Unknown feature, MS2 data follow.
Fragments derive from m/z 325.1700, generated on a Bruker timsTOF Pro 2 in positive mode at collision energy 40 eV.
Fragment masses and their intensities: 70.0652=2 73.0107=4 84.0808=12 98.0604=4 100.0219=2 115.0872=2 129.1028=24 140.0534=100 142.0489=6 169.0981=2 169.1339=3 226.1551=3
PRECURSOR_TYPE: [M+H]+. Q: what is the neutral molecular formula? C15H24N4O2S. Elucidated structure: Cc1csc(C(C)(C)NCC(=O)NC2CCCCNC2=O)n1.
